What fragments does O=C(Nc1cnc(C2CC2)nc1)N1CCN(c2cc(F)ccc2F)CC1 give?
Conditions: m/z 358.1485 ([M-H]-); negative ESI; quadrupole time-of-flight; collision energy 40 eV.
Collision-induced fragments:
data:
  197.089: 100.0
  177.083: 31.0
  168.064: 4.2
  154.047: 5.2
  148.058: 2.1
  142.047: 4.4
  140.030: 6.2
  135.035: 5.6
  134.072: 7.4
  134.041: 6.9
  128.031: 94.6
  113.020: 8.9
  110.041: 5.6
  108.025: 4.1
Collision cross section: 201.6
